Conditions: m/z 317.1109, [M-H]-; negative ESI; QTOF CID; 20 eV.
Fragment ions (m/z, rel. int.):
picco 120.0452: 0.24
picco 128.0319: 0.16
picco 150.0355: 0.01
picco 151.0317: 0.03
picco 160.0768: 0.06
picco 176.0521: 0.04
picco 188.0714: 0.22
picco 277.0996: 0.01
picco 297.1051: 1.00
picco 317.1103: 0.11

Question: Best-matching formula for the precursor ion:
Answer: C17H15F2N2O2-
Question: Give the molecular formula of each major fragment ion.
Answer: 297.1051 C17H14FN2O2-; 188.0714 C11H10NO2-; 120.0452 C7H6NO-
Question: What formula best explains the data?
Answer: C17H16F2N2O2
Question: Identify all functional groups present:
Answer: amide, benzene ring, aryl fluoride
Question: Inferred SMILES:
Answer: O=C(CCCNC(=O)c1ccccc1)Nc1c(F)cccc1F
